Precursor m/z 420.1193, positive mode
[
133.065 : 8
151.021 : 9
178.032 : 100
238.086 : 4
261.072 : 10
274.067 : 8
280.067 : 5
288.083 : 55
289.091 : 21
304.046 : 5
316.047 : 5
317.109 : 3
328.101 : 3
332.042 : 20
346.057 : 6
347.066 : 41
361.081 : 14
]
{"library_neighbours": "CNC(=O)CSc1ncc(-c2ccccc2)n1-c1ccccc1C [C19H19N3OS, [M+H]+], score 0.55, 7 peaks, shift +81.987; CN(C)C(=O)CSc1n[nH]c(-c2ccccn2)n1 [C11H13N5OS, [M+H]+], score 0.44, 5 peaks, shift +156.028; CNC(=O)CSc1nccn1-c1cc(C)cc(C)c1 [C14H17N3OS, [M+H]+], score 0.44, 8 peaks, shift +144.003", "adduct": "[M+H]+", "formula": "C20H19F2N3O3S", "rdbe": "12", "smiles": "CNC(=O)CSc1ncc(-c2ccc(OC)cc2)n1-c1ccc(OC(F)F)cc1", "instrument": "Orbitrap ID-X", "collision_energy": "60% (normalized)"}
